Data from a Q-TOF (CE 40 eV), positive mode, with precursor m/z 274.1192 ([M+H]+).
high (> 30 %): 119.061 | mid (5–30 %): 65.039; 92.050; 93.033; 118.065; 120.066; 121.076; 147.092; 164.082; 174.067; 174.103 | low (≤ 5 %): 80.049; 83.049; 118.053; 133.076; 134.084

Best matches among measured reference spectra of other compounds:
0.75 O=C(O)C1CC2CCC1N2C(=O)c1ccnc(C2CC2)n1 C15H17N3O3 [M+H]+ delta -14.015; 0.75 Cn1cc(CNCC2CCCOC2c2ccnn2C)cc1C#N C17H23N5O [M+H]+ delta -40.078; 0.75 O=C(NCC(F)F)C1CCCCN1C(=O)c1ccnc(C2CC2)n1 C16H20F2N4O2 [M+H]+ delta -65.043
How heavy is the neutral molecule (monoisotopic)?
273.1113
Formula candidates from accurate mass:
C8H21Cl2N5O (-1.4 ppm), C14H15N3O3 (+2.1 ppm), C12H12FN7 (-6.9 ppm), C9H21F2N3S2 (-9.4 ppm), C7H20FN5OS2 (+9.5 ppm); 24 CHNOPSFCl formulas within 10 ppm
Neutral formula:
C14H15N3O3
Key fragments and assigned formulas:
174.067 C9H8N3O+; 164.082 C8H10N3O+; 121.076 C7H9N2+; 119.061 C7H7N2+; 92.050 C6H6N+
To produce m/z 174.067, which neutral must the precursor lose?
C5H8O2
Which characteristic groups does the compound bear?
carboxylic acid, amide, pyrimidine
Write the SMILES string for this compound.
C1C(NC(=O)c2ccnc(C3CC3)n2)C2CC12C(=O)O
